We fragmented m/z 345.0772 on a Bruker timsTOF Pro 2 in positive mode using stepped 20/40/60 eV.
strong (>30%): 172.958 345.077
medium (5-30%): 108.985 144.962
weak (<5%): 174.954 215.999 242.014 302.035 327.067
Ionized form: [M+H]+
Which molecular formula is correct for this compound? C15H18Cl2N2O3
Elucidated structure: O=C(O)CCCN1CCN(C(=O)c2ccc(Cl)cc2Cl)CC1
